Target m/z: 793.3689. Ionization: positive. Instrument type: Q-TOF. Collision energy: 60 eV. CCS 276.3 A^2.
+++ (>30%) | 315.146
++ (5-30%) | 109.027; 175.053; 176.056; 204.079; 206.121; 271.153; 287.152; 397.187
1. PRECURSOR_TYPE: [2M+H]+
2. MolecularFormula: C21H24N4O4
3. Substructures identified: amide, pyrrolidine, furan, pyrazole
4. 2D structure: Cc1ccc(C(=O)N2CCC(C)(CNC(=O)c3cc(-c4ccc(C)o4)n[nH]3)C2)o1
